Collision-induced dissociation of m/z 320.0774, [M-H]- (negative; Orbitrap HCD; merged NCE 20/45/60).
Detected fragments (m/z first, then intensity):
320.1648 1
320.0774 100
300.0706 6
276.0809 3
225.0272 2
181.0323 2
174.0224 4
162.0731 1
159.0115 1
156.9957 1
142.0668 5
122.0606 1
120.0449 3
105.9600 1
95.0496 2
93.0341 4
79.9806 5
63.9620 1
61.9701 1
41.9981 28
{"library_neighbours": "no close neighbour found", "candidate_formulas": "C13H17F2NO4S (+0.1 ppm), C10H18F3NO5S (-3.4 ppm), C14H18F3NS2 (+4.4 ppm); 33 CHNOPSFCl formulas within 5 ppm", "formula": "C13H17F2NO4S", "smiles": "Cc1cc(S(=O)(=O)NC(=O)C2CCCC(F)(F)C2)c(C)o1"}
